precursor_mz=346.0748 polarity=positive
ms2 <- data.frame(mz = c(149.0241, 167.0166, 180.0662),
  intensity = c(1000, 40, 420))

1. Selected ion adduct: [M+H]+
2. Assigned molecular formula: C17H15NO5S
3. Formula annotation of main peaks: 180.0662 C9H10NO3+; 167.0166 C8H7O2S+; 149.0241 C8H5O3+
4. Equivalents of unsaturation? 11
5. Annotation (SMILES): c1cc(C(=O)N(C)C2CS(=O)(=O)c3ccccc32)ccc1C(=O)O
6. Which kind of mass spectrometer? Bruker timsTOF Pro 2
7. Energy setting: 20 eV
8. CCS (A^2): 177.6
